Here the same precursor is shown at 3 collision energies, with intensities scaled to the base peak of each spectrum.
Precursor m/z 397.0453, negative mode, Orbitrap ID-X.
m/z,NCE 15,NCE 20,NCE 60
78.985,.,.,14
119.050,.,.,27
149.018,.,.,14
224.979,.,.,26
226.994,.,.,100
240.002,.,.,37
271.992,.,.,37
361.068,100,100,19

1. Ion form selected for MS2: [M+Cl]-
2. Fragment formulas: 361.068 C17H17N2O3S2-, 149.018 C7H5N2S-, 119.050 C8H7O-, 78.985 CH3O2S-
3. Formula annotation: C17H18N2O3S2
4. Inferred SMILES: n1c(NCCc2ccc(OC)cc2)sc2cccc(S(C)(=O)=O)c12
5. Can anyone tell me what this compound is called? 4-methanesulfonyl-N-[2-(4-methoxyphenyl)ethyl]-1,3-benzothiazol-2-amine
